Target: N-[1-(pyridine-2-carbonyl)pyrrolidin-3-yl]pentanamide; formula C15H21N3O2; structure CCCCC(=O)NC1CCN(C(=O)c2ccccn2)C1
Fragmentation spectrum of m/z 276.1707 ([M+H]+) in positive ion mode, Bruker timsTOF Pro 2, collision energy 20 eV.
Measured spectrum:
- intense (30-100%): 175.0874 [C10H11N2O+]; 192.1138 [C10H14N3O+]; 276.1716 [C15H22N3O2+]
- moderate (5-30%): 106.0297 [C6H4NO+]; 193.1070
- faint (0-5%): 70.0665 [C4H8N+]; 135.0560 [C7H7N2O+]; 146.0720 [C8H8N3+]; 154.1235 [C9H16NO+]; 163.0869 [C9H11N2O+]
Ion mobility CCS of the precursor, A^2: 165.2
